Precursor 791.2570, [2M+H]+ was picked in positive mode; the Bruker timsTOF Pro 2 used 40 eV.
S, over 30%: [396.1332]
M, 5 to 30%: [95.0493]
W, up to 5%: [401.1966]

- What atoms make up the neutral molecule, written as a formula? C19H17F4N3O2
- Fragmentation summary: 396.1332 C19H18F4N3O2+; 95.0493 C6H7O+
- Resolved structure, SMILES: CC(C)C#CC(=O)N1CCC(c2nc(-c3cccc(F)c3)no2)(C(F)(F)F)C1
